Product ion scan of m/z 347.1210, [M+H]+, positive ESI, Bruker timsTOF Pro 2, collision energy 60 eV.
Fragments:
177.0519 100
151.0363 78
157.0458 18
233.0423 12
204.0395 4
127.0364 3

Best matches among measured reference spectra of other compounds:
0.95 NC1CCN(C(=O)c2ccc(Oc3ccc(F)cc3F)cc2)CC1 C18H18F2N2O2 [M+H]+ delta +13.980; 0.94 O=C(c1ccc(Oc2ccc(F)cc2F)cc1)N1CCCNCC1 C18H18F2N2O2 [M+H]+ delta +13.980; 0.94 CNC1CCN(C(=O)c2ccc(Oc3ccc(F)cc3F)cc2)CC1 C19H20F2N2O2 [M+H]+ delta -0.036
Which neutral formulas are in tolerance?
C12H22Cl2F2N4O (-0.4 ppm), C18H16F2N2O3 (+2.4 ppm), C18H19FN2O2S (-4.1 ppm), C24H14N2O (+9.0 ppm); 87 CHNOPSFCl formulas within 10 ppm
Give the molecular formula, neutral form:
C18H16F2N2O3
Hydrogen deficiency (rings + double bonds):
11
Q: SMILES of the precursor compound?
O=C1CCN(C(=O)c2ccc(Oc3ccc(F)cc3F)cc2)CCN1
